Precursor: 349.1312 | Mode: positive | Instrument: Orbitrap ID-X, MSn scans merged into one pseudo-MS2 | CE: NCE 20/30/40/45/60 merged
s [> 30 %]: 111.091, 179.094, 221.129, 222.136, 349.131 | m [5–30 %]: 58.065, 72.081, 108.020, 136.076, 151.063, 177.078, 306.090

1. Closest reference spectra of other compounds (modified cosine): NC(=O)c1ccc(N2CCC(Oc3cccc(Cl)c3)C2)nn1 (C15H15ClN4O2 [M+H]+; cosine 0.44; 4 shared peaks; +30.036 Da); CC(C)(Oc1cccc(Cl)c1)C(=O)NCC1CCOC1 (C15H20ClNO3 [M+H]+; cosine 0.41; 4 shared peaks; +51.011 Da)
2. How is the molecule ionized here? [M+H]+
3. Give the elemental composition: C18H21ClN2O3
4. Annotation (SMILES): CCN1CCN(C(=O)c2ccc(COc3cccc(Cl)c3)o2)CC1
